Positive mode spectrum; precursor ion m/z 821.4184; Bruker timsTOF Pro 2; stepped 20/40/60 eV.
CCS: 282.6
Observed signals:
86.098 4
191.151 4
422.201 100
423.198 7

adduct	[2M+Na]+
neutral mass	399.2134
formula	C20H28F3N3O2
fragments	86.098 C5H12N+
smiles	c1(OCC(F)(F)F)ccccc1CNC(=O)NC1CCN(C2CCCC2)CC1
